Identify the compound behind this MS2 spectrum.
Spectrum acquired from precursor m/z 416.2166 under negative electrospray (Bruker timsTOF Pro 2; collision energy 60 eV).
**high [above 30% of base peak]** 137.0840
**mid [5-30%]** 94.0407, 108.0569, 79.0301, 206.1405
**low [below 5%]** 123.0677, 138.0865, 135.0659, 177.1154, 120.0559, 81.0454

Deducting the [M+HCOO]- adduct from the precursor gives 416.2166 - 44.9982 = 371.2184 Da.
10 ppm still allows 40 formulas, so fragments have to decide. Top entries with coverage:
C19H28F3N3O -0.1 ppm, 100%
C17H25N9O +0.5 ppm, 100%
C16H29N5O5 +4.1 ppm, 100%
C21H29N3O3 -6.7 ppm, 100%
Explained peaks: C17H25N9O ties C16H29N5O5. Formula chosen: C17H25N9O (+0.5 ppm, RDBE 10).
So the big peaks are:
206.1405 C10H16N5-, loss of C8H10N4O3
137.0840 C6H9N4-, loss of C12H17N5O3
108.0569 C5H6N3-, loss of C13H20N6O3
94.0407 C4H4N3-, loss of C14H22N6O3
79.0301 C4H3N2-, loss of C14H23N7O3
Fragment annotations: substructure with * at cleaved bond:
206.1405 *NCC1CCCN1c1cc(NC)ncn1
137.0840 *NCCNc1cnccn1
94.0407 *Nc1cnccn1
79.0301 *c1cnccn1
Structure: C1CCC(CNC(=O)NCCNc2cnccn2)N1c1cc(NC)ncn1 (C17H25N9O).
